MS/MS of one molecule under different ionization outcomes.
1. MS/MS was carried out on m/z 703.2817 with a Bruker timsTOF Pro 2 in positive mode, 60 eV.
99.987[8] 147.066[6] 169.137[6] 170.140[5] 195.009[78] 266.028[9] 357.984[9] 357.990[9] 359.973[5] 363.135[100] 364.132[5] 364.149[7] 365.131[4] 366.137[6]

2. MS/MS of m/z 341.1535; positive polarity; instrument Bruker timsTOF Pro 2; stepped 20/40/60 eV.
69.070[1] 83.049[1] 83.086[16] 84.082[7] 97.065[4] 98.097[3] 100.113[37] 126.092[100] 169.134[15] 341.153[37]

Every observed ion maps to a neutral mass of 340.1462 from 703.2817 as [2M+Na]+; 340.1462 from 341.1535 as [M+H]+.
Formula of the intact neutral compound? C16H24N2O4S. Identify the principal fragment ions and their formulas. from the [2M+Na]+ precursor, 363.135 C16H24N2NaO4S+, 195.009 C7H8NaO3S+, 170.140 C9H18N2O+. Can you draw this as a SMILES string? C1CC(C)CCN1C(=O)NCCOc1ccc(S(C)(=O)=O)cc1.
